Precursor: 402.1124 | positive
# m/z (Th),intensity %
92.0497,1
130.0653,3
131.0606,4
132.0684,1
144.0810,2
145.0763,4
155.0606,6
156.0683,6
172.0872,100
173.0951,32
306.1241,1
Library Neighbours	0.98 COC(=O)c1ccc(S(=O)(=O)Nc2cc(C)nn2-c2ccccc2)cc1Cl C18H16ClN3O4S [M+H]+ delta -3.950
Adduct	[M+H]+
Formula	C19H19N3O5S
Smiles	COC(=O)c1ccc(S(=O)(=O)Nc2cc(C)nn2-c2ccccc2)cc1OC
Instrument	Orbitrap ID-X
Collision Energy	NCE 45
